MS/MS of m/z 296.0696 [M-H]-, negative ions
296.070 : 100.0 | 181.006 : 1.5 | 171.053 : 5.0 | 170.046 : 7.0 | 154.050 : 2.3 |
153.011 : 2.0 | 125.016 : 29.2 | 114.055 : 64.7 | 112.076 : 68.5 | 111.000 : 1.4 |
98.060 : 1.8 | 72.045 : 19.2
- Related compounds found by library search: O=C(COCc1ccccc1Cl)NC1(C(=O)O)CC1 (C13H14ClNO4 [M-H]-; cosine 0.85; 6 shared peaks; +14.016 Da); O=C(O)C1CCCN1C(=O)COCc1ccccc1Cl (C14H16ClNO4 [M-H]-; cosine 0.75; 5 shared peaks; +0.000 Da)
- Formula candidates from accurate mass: C14H16ClNO4 (+0.3 ppm), C15H11N3O4 (+6.5 ppm), C12H12F5NO2 (-6.5 ppm), C12H13ClFN5O (-8.0 ppm), C9H16FN3O5S (-8.7 ppm); 43 CHNOPSFCl formulas within 10 ppm
- Proposed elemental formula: C14H16ClNO4
- Fragment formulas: 170.046 C7H8NO4-; 125.016 C7H6Cl-; 114.055 C5H8NO2-; 112.076 C6H10NO-; 72.045 C3H6NO-
- Key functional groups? carboxylic acid; amide; benzene ring; aryl chloride
- Propose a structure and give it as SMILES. O=C(O)CN(C(=O)COCc1ccccc1Cl)C1CC1
- Instrument: Bruker timsTOF Pro 2
- Which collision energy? 20 eV
- Collision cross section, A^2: 169.2
